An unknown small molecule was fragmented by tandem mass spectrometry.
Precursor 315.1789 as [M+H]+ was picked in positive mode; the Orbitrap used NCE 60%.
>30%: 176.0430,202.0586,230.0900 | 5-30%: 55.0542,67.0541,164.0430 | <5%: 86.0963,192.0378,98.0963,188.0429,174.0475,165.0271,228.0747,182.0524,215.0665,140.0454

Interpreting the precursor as [M+H]+ gives M = 315.1789 - 1.0073, i.e. 314.1716 Da.
Q: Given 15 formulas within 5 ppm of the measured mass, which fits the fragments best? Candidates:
C13H18N10 +0.1 ppm, 96%
C15H21F3N4 -0.7 ppm, 96%
C9H23FN6O5 +0.7 ppm, 94%
C10H27N4O5P -0.9 ppm, 93%
C10H27FN6S2 -2.0 ppm, 94%
Although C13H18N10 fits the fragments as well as C15H21F3N4 does, the formula is C15H21F3N4 (-0.7 ppm, RDBE 6).
Fragment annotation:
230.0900 C10H11F3N3+, loss of piperidine (C5H11N)
202.0586 C8H7F3N3+, loss of C7H15N
176.0430 C6H5F3N3+, loss of C9H17N
67.0541 C5H7+, loss of C10H15F3N4
55.0542 C4H7+, loss of C11H15F3N4
Identity: 1'-[4-(trifluoromethyl)pyrimidin-2-yl]-1,4'-bipiperidine, C15H21F3N4, structure FC(F)(F)c1ccnc(N2CCC(N3CCCCC3)CC2)n1.
